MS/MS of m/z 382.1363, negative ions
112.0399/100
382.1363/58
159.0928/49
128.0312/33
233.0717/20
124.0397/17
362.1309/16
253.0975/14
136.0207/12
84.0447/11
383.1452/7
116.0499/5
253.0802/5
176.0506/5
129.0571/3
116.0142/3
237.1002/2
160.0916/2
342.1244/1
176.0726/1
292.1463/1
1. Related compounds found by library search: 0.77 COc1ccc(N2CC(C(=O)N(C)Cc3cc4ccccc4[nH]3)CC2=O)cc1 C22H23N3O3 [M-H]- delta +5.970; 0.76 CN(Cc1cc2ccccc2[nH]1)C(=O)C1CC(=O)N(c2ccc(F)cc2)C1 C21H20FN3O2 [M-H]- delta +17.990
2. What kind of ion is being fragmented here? [M-H]-
3. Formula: C21H19F2N3O2
4. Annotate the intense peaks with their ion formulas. 362.1309 C21H17FN3O2-; 159.0928 C10H11N2-; 128.0312 C6H4F2N-; 124.0397 C6H6NO2-; 112.0399 C5H6NO2-
5. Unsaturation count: 13
6. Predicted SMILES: CN(Cc1cc2ccccc2[nH]1)C(=O)C1CC(=O)N(c2c(F)cccc2F)C1
7. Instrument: Bruker timsTOF Pro 2
8. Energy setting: stepped 20/40/60 eV
9. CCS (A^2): 213.2
